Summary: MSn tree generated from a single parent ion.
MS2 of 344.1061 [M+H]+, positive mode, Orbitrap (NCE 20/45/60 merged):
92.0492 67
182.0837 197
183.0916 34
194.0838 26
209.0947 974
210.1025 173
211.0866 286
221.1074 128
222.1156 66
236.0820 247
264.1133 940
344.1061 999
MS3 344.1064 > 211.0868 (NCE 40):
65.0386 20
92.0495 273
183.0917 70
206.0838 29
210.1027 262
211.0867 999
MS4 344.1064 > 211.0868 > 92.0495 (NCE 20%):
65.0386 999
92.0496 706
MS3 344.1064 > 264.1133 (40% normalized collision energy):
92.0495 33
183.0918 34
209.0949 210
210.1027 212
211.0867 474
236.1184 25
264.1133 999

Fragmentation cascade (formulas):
C17H18N3O3S+ -(CH4O2S)-> C16H14N3O+
FORMULA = C17H17N3O3S
SMILES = CS(=O)(=O)CCC(=O)Nc1ccc(-n2cnc3ccccc32)cc1
